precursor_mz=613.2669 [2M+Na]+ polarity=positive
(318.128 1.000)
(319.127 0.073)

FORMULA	C16H19F2NO2
INSTRUMENT	Bruker timsTOF Pro 2
COLLISION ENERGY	20 eV
CCS	238.9
